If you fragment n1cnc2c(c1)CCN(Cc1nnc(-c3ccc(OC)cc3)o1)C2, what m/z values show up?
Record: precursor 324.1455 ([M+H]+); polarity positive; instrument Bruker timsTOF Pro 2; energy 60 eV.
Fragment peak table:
strong (>30%): 148.0873 119.0606
medium (5-30%): 135.0798 134.0714 121.0763 120.0560 107.0607 92.0499
CCS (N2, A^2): 181.5
